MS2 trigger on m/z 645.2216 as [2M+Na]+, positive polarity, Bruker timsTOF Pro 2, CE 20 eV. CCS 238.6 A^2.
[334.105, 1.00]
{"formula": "C18H17NO4", "rdbe": "11"}
